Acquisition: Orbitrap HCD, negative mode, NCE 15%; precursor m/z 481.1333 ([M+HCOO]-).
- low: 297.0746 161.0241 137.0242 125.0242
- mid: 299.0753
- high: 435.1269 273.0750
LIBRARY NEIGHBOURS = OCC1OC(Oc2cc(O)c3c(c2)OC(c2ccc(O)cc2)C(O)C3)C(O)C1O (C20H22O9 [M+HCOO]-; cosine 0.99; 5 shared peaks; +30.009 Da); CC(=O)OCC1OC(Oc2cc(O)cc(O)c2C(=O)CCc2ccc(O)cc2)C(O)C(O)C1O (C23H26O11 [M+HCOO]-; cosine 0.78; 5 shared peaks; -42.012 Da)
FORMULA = C21H24O10
FRAGMENTS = 435.1269 C21H23O10-, 299.0753 C13H15O8-, 273.0750 C15H13O5-
NEUTRAL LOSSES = CH2O2 (formic acid from the adduct) to 435.1269
NP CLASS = Shikimates and Phenylpropanoids; Flavonoids; Flavan-3-ols
SMILES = OC1C(CO)OC(Oc2cc(O)c3c(c2)OC(c2ccc(O)cc2)C(O)C3)C(O)C1O
